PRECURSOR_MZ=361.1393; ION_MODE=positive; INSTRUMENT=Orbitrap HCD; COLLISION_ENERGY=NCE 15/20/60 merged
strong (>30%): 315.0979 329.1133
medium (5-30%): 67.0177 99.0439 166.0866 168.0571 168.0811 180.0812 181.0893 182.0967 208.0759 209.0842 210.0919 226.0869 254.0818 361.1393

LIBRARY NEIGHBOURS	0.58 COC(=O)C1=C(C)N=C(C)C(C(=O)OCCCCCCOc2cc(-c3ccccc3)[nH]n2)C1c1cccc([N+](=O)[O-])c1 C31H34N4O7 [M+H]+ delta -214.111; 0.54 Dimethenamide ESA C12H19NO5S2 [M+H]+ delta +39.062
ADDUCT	[M+H]+
FORMULA	C18H20N2O6
CLASS	Organoheterocyclic compounds > Pyridines and derivatives > Hydropyridines
SMILES	CCOC(=O)C1=C(C)NC(C)=C(C(=O)OC)C1c1cccc([N+](=O)[O-])c1
NAME	nitrendipine
